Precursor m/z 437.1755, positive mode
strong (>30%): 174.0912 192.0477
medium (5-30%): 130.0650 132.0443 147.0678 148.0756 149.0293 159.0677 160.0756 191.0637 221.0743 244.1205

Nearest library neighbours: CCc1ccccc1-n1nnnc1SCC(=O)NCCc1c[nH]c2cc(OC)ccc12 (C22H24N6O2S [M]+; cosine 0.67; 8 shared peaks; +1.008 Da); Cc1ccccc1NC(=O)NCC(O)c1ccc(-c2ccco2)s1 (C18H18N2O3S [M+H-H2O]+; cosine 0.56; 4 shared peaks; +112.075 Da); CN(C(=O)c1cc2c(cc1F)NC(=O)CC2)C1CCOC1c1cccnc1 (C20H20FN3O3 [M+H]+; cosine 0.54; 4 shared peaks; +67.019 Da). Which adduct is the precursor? [M+H]+. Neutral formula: C22H24N6O2S. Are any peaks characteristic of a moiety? 130.0650 = indolylmethyl (quinolinium). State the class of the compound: Azoles / Tetrazoles. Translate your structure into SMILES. CC(Sc1nnnn1-c1cccc(C)c1)C(=O)NCCc1c[nH]c2cc(OC)ccc12. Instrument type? Orbitrap ID-X, MSn scans merged into one pseudo-MS2. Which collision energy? merged NCE 15/20/30/40/60.
